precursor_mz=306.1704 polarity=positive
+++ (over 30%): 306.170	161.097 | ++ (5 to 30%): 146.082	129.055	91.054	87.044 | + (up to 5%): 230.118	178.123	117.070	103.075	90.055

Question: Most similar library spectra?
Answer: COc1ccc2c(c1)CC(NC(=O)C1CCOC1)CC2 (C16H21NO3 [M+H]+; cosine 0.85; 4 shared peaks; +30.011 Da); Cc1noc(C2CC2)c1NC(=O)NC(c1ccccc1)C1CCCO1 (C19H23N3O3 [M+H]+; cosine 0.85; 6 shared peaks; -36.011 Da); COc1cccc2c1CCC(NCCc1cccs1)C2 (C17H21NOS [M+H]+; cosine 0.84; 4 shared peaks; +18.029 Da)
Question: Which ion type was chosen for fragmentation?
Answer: [M+H]+
Question: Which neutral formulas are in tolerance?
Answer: C17H23NO4 (+1.4 ppm), C12H23F4NO3 (+5.6 ppm), C15H20FN5O (-6.8 ppm), C15H22F3NO2 (+9.4 ppm); 18 CHNOPSFCl formulas within 10 ppm
Question: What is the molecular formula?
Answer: C17H23NO4
Question: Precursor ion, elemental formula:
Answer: C17H24NO4+
Question: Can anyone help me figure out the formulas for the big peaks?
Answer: 178.123 C11H16NO+, 161.097 C11H13O+, 146.082 C6H12NO3+, 129.055 C6H9O3+, 91.054 C7H7+, 87.044 C4H7O2+
Question: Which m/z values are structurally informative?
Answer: 91.054 = benzyl/tropylium
Question: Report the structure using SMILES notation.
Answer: O=C(CC1OCCCO1)NC(c1ccccc1)C1CCCO1
Question: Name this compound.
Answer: 2-(1,3-dioxan-2-yl)-N-[(oxolan-2-yl)(phenyl)methyl]acetamide
Question: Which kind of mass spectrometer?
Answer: Bruker timsTOF Pro 2
Question: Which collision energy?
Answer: 20 eV
Question: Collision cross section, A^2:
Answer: 165.2
